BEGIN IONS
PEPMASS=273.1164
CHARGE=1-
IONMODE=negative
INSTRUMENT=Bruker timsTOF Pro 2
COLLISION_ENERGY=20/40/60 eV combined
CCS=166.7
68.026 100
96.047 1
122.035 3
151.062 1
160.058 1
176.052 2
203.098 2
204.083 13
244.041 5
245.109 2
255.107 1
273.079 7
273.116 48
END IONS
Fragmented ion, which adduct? [M-H]-
What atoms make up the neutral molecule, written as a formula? C14H15FN4O
Structural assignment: O=C(CCn1ccnn1)NC1CC1c1ccc(F)cc1
